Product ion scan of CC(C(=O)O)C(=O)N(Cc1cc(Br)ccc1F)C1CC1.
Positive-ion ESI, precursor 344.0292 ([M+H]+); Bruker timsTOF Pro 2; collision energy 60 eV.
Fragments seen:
strong (>30%): 108.0378 [C7H5F+] 186.9559 [C7H5BrF+]
medium (5-30%): 107.0301 [C7H4F+]
Collision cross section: 166.3
